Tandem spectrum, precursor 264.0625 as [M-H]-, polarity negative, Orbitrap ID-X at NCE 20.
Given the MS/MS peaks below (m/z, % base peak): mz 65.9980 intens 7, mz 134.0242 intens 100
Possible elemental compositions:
C11H11N3O5 (-0.4 ppm), C7H7F4N7 (-0.5 ppm), C8H15ClF3NO3 (+2.0 ppm); 14 CHNOPSFCl formulas within 5 ppm
Composition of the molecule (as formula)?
C11H11N3O5
Key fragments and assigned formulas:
134.0242 C7H4NO2-; 65.9980 C3NO-
Double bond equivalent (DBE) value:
8
Chemical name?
3-{[5-(furan-2-yl)-1,2-oxazol-3-yl]formamido}-2-hydroxypropanamide
Assigned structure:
NC(=O)C(O)CNC(=O)c1cc(-c2ccco2)on1
